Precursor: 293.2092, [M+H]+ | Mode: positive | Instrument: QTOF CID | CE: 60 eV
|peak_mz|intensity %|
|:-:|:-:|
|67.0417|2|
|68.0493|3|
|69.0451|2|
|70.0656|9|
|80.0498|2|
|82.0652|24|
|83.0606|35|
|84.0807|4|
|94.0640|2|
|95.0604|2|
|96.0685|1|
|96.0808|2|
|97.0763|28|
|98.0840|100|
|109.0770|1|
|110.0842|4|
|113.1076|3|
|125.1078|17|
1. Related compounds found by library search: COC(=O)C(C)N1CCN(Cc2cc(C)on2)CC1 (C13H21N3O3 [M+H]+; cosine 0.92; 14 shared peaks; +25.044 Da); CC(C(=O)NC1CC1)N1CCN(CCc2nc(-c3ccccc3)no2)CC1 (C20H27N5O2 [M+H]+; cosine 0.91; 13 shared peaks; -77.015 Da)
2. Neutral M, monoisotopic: 292.2012
3. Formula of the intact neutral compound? C14H24N6O
4. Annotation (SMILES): CC(C(=O)NC1CC1)N1CCN(Cc2ncnn2C)CC1
